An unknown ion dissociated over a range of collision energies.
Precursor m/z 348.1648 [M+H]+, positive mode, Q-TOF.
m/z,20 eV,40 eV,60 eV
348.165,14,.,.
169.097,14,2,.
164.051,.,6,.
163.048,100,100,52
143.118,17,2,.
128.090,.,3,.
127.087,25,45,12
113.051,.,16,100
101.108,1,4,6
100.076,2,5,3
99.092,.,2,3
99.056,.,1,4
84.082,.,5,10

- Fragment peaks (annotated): 169.097 C8H13N2O2+, 163.048 C6H6F3N2+, 143.118 C7H15N2O+, 127.087 C6H11N2O+
- Write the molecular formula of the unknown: C14H20F3N5O2
- 2D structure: CC(=O)N1CCCN(C(=O)NC(c2cnn(C)c2)C(F)(F)F)CC1
- Common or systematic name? 4-acetyl-N-[2,2,2-trifluoro-1-(1-methyl-1H-pyrazol-4-yl)ethyl]-1,4-diazepane-1-carboxamide
